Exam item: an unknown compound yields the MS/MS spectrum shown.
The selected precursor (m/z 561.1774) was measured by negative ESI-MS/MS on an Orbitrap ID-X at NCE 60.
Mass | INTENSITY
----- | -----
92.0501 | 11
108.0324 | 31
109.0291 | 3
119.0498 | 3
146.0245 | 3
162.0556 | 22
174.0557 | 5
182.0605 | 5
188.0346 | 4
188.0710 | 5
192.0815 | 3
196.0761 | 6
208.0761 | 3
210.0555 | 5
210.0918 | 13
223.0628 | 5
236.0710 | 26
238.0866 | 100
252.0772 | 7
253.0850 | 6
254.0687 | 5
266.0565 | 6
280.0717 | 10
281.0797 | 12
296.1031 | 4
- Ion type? [M-H]-
- So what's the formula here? C32H26N4O6
- Which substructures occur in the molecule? amide; ketone; methoxy; benzene ring; pyridine
- Annotation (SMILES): COc1cc2nccc(Oc3ccc(NC(=O)c4cc5c(n(-c6ccccc6)c4=O)CCCC5=O)nc3)c2cc1OC
